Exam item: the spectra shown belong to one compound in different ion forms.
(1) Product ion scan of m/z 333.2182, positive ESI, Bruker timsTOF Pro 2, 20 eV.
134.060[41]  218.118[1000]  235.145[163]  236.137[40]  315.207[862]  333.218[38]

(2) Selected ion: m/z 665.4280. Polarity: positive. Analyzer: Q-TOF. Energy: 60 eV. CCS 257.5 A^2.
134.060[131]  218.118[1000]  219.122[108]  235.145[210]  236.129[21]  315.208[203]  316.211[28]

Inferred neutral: 332.2109 from 333.2182 as [M+H]+, 332.2104 from 665.4280 as [2M+H]+
FORMULA	C19H28N2O3
FRAGMENTS	from the [2M+H]+ precursor, 315.208 C19H27N2O2+; 235.145 C13H19N2O2+; 218.118 C13H16NO2+; 134.060 C8H8NO+
SMILES	Cc1cc(C(=O)NCCC2(O)CCC2)ccc1NC(=O)CC(C)C
NAME	N-[2-(1-hydroxycyclobutyl)ethyl]-3-methyl-4-(3-methylbutanamido)benzamide
